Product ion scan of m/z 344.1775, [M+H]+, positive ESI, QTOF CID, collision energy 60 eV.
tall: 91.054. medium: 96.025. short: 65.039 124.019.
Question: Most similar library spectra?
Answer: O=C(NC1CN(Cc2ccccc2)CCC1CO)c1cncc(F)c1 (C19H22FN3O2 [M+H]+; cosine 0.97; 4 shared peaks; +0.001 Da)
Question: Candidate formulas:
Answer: C19H22FN3O2 (+1.8 ppm), C14H25N5O3S (+7.0 ppm), C17H21F4N3 (+8.9 ppm); 44 CHNOPSFCl formulas within 10 ppm
Question: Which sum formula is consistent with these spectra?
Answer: C19H22FN3O2
Question: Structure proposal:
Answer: O=C(NC1CN(Cc2ccccc2)CCC1CO)c1ccc(F)cn1
Question: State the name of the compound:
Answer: N-[1-benzyl-4-(hydroxymethyl)piperidin-3-yl]-5-fluoropyridine-2-carboxamide
